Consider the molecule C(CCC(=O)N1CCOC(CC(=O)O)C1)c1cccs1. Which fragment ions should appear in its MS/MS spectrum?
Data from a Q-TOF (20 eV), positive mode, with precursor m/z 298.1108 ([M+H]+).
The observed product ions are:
strong (>30%): 146.0823 [C6H12NO3+] 153.0381 [C8H9OS+]
medium (5-30%): 128.0718 [C6H10NO2+] 298.1119 [C14H20NO4S+]
weak (<5%): 86.0609 [C4H8NO+] 97.0114 [C5H5S+] 125.0428 [C7H9S+] 135.0272 [C8H7S+]
